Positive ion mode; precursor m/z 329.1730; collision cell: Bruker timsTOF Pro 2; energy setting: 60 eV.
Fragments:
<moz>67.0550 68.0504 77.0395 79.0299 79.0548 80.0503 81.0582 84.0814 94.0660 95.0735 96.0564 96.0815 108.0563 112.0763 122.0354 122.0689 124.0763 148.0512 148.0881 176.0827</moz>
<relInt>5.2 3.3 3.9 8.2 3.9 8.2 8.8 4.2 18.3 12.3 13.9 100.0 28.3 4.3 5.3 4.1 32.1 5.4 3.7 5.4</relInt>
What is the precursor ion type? [M+H]+
Molecular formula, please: C16H20N6O2
Propose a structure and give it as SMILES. n1cccnc1NC(=O)C1CCN(Cc2noc(C3CC3)n2)CC1
Which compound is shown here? 1-[(5-cyclopropyl-1,2,4-oxadiazol-3-yl)methyl]-N-(pyrimidin-2-yl)piperidine-4-carboxamide
